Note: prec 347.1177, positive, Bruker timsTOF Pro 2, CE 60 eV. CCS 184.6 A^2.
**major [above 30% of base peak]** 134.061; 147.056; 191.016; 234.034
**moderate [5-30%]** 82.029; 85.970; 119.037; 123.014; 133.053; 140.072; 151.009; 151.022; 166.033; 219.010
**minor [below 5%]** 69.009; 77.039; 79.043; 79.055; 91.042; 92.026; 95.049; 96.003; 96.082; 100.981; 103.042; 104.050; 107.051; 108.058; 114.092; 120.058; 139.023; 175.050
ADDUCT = [M+H]+
NEUTRAL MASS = 346.1100
DIAGNOSTIC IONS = 77.039 = phenyl
FORMULA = C16H18N4O3S
NAME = N-[5-(4-methoxyphenyl)-1,3,4-thiadiazol-2-yl]-8-oxa-3-azabicyclo[3.2.1]octane-3-carboxamide
SMILES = COc1ccc(-c2nnc(NC(=O)N3CC4CCC(C3)O4)s2)cc1
